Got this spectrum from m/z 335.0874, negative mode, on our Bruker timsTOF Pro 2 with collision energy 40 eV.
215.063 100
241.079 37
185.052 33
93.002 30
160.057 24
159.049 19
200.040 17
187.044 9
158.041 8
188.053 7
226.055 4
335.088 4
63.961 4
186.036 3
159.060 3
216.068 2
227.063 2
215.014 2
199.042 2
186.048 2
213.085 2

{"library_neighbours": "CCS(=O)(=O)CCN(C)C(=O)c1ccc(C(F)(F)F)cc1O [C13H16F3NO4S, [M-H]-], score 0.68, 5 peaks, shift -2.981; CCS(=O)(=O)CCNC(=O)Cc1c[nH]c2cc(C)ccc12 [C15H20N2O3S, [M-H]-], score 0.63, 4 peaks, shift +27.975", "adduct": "[M-H]-", "neutral_mass": "336.0944", "candidate_formulas": "C16H17FN2O3S (+0.8 ppm), C13H22Cl2N4S (+1.3 ppm), C13H24ClF3S2 (-4.0 ppm), C14H21ClO7 (-8.6 ppm), C8H18F2N4O6S (+9.4 ppm); 92 CHNOPSFCl formulas within 10 ppm", "formula": "C16H17FN2O3S", "fragments": "241.079 C14H10FN2O-, 226.055 C10H12NO3S-, 215.063 C12H8FN2O-, 188.053 C11H7FNO-, 185.052 C11H6FN2-, 160.057 C10H7FN-, 158.041 C10H5FN-, 93.002 C2H5O2S-", "rdbe": "9", "smiles": "CCS(=O)(=O)C1CN(C(=O)c2c[nH]cc2-c2ccc(F)cc2)C1"}
